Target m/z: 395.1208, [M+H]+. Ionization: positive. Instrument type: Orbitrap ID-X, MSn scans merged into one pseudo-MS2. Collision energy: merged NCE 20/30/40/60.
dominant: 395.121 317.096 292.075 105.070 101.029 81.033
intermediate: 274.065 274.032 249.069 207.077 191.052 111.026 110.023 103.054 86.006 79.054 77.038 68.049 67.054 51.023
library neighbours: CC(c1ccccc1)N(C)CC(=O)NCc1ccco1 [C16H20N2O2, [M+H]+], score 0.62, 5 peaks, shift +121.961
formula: C17H22N4O3S2
diagnostic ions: 77.038 = phenyl
smiles: N1(S(=O)(=O)c2nn(C)cc2C(=O)NCCc2ccccc2)CCSCC1
name: 1-METHYL-N-(2-PHENYLETHYL)-3-(THIOMORPHOLINE-4-SULFONYL)-1H-PYRAZOLE-4-CARBOXAMIDE
